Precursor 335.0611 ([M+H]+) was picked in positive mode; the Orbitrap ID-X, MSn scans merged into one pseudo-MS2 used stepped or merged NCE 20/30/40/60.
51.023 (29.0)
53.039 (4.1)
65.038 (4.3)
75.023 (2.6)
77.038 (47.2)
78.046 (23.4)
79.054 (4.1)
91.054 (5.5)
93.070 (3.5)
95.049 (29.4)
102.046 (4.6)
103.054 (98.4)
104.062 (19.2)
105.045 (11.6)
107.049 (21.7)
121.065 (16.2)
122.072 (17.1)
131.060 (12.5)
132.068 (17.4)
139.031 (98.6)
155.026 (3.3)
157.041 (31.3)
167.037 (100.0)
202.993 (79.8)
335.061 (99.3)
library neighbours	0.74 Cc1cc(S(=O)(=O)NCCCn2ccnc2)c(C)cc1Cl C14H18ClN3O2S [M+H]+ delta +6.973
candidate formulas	C12H14O11 (+0.6 ppm), C16H15ClN2O2S (-1.4 ppm), C11H18ClF3N2S2 (-4.1 ppm); 52 CHNOPSFCl formulas within 5 ppm
formula	C16H15ClN2O2S
groups	benzene ring, imidazole, aryl chloride
smiles	Cc1cc(S(=O)(=O)n2c(C)nc3ccccc32)c(C)cc1Cl
